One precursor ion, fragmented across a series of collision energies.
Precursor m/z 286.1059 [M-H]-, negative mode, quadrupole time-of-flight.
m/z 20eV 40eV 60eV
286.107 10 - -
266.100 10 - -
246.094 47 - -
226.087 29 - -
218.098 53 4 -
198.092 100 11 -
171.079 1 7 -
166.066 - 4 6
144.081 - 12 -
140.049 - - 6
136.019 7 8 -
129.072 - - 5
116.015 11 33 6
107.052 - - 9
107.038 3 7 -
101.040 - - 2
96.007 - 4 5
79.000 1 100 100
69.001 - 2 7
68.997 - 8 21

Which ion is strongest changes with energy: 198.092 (C13H12NO-) at the low end, 79.000 (C2HF2O-) at the high end.
1. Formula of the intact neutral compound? C14H16F3NO2
2. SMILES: C(=O)(COCC(F)(F)F)NC1CC1Cc1ccccc1
